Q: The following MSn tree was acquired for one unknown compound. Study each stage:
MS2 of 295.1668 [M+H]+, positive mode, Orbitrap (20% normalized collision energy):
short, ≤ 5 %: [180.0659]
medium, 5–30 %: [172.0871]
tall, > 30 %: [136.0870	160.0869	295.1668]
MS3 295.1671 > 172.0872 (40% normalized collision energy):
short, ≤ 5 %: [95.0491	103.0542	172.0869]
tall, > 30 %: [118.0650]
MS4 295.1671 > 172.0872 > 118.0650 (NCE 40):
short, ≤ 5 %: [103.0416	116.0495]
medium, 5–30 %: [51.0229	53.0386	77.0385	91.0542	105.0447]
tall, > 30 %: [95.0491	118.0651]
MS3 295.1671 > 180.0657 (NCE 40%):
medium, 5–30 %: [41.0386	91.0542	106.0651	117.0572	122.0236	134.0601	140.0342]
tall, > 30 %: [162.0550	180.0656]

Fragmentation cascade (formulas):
C16H19N6+ -(C6H9N3)-> C10H10N3+ -(C2H2N2)-> C8H8N+
formula: C16H18N6
smiles: Cc1cc(NCc2nnc(-c3ccccc3)n2C)nc(C)n1
name: 2,6-dimethyl-N-[(4-methyl-5-phenyl-4H-1,2,4-triazol-3-yl)methyl]pyrimidin-4-amine
